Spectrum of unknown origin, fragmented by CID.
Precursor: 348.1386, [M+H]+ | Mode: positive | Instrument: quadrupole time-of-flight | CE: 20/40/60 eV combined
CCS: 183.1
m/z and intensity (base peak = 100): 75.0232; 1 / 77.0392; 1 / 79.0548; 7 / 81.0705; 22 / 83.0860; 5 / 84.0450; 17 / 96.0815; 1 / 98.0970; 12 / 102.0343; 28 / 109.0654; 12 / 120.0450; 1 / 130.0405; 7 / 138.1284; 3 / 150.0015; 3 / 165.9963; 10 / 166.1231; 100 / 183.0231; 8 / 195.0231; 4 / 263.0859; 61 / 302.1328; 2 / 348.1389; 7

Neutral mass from [M+H]+: 348.1386 - 1.0073 = 347.1313 Da.
72 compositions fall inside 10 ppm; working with C17H21N3O3S (+2.8 ppm; RDBE 9).
Main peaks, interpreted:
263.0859 C13H15N2O2S+, loss of C4H7NO
166.1231 C10H16NO+, loss of C7H6N2O2S
165.9963 C7H4NO2S+, loss of C10H18N2O
109.0654 C7H9O+, loss of C10H13N3O2S
102.0343 C7H4N+, loss of C10H18N2O3S
98.0970 C6H12N+, loss of C11H10N2O3S
84.0450 C4H6NO+, loss of C13H16N2O2S
81.0705 C6H9+, loss of C11H13N3O3S
79.0548 C6H7+, loss of C11H15N3O3S
Cleaved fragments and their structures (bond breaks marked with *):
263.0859 *C1(NS(=O)(=O)c2ccc(C#N)cc2)CCCCC1
166.1231 *C1(C(=O)NCC=C)CCCCC1
165.9963 *S(=O)(=O)c1ccc(C#N)cc1
109.0654 *C(=O)C1(*)CCCCC1
Conclusion: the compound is C=CCNC(=O)C1(NS(=O)(=O)c2ccc(C#N)cc2)CCCCC1, formula C17H21N3O3S.
